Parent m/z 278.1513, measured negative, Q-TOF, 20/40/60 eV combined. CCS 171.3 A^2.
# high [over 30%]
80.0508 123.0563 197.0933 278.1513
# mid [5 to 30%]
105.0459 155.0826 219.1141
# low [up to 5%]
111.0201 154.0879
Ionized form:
[M-H]-
Neutral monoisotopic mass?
279.1583
Calculated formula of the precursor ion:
C14H20N3O3-
Determine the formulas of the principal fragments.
219.1141 C12H15N2O2-; 197.0933 C9H13N2O3-; 155.0826 C7H11N2O2-; 154.0879 C8H12NO2-; 123.0563 C6H7N2O-; 105.0459 C6H5N2-; 80.0508 C5H6N-
Formula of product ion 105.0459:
C6H5N2-
From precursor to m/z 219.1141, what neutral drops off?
C2H5NO
Candidate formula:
C14H21N3O3
How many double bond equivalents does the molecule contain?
6
Functional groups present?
amide
Which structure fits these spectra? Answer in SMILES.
Cc1[nH]ccc1C(=O)NC(CC(N)=O)C1CCOCC1
Structure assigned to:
3-[(2-methyl-1H-pyrrol-3-yl)formamido]-3-(oxan-4-yl)propanamide
